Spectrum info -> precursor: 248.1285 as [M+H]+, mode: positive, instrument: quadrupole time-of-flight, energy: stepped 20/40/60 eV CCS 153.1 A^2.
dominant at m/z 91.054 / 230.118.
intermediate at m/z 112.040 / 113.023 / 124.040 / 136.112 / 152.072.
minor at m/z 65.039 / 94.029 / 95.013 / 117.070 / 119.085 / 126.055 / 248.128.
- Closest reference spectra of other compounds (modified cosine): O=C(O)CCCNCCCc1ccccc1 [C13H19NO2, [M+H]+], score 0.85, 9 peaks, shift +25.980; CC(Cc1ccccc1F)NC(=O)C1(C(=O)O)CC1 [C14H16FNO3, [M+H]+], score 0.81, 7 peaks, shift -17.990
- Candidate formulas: C7H17N7OS (-1.2 ppm), C14H17NO3 (+1.5 ppm), C8H18N5O2P (+5.7 ppm), C7H14FN7O2 (+7.8 ppm); 9 CHNOPSFCl formulas within 10 ppm
- MolecularFormula: C14H17NO3
- Mass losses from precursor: H2O (water) to 230.118
- What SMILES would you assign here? O=C(O)C1CC1C(=O)NCCCc1ccccc1
